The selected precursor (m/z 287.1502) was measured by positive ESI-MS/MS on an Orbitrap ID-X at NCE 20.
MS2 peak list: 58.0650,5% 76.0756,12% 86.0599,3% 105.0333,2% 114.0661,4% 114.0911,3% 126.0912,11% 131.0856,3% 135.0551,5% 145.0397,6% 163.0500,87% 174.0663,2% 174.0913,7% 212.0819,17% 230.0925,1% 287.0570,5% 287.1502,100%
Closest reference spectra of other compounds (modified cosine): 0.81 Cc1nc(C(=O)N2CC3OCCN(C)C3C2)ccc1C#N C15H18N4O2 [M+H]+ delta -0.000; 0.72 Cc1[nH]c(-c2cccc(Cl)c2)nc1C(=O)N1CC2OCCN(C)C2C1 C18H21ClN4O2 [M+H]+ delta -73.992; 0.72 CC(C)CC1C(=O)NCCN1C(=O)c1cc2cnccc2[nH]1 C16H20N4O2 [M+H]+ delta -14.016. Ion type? [M+H]+. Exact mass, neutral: 286.1430. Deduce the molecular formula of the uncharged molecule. C15H18N4O2. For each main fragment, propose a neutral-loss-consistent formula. 212.0819 C12H10N3O+; 145.0397 C8H5N2O+; 135.0551 C7H7N2O+; 126.0912 C7H12NO+; 76.0756 C3H10NO+. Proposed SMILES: CN1CCOC2CN(C(=O)c3ccc4cc[nH]c4n3)CC21.
